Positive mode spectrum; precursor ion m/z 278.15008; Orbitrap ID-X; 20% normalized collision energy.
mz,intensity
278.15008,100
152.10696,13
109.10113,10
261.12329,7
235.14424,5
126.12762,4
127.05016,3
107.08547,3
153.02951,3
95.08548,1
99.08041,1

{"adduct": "[M+H]+", "neutral_mass": "277.1426", "formula": "C14H19N3O3", "rdbe": "7", "smiles": "CC1(C)CC2CN(C(=O)Cc3cc(=O)[nH]c(=O)[nH]3)CC21"}
